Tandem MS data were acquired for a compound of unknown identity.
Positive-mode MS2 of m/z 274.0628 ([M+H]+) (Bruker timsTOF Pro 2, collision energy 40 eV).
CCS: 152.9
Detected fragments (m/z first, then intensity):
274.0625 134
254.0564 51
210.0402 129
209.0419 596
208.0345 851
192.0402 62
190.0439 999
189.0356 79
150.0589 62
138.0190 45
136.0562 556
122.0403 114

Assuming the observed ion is [M+H]+, M is 274.0628 - 1.0073 = 273.0555 Da.
37 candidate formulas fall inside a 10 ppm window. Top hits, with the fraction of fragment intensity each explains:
C6H14ClFN5O2P -0.9 ppm, 51%
C10H9F2N3O4 -2.2 ppm, 50%
C11H10F3N3S +2.8 ppm, 100%
C9H7N9S +3.7 ppm, 34%
C8H14F2NO5P -8.2 ppm, 47%
m/z 208.0345 is explained by C11H10F3N3S as C9H7FN3S+; no subformula of C6H14ClFN5O2P matches it.
Taking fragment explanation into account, C11H10F3N3S ranks highest (+2.8 ppm; RDBE 7).
Main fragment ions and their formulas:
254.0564 C11H10F2N3S+, loss of hydrogen fluoride (FH)
209.0419 C9H8FN3S+, loss of C2H3F2
208.0345 C9H7FN3S+, loss of C2H4F2
190.0439 C9H8N3S+, loss of C2H3F3
189.0356 C9H7N3S+, loss of C2H4F3
Likely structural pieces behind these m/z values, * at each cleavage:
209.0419 *Sc1nnc(-c2ccccc2F)n1C
208.0345 *Sc1nnc(-c2ccccc2F)n1C
190.0439 *Sc1nnc(-c2ccccc2*)n1C
189.0356 *Sc1nnc(-c2ccccc2*)n1C
These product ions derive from Cn1c(SCC(F)F)nnc1-c1ccccc1F, molecular formula C11H10F3N3S.
